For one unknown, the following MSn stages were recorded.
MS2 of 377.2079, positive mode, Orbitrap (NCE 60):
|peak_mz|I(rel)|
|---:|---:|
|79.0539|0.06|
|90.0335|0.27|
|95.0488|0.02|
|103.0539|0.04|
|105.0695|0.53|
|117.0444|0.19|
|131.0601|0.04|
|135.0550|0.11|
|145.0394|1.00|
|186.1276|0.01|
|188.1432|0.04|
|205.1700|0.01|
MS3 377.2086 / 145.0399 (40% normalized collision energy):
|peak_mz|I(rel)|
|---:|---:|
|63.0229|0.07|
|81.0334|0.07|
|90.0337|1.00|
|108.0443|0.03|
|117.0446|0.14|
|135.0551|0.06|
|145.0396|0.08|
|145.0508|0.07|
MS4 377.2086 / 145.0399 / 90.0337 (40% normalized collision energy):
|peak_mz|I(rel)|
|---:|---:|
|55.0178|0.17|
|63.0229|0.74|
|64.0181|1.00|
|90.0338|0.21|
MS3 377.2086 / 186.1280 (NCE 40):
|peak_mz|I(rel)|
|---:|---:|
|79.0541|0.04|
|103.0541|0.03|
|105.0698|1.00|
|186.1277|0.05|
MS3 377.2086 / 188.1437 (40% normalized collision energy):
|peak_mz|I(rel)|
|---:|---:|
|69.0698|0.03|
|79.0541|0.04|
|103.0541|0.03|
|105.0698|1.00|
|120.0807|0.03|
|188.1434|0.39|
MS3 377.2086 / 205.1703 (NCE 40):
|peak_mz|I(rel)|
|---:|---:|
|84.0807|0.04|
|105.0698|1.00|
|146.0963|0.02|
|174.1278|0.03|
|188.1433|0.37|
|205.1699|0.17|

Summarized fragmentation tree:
C21H25N6O+, minus C8H9N5O gives C13H16N+
C21H25N6O+, minus C8H7N5O gives C13H18N+
C21H25N6O+, minus C8H4N4O gives C13H21N2+
Give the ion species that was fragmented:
[M+H]+
Proposed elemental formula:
C21H24N6O
Top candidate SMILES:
O=C(NCC1CCN(CCc2ccccc2)C1)c1ccc(-n2cnnn2)cc1
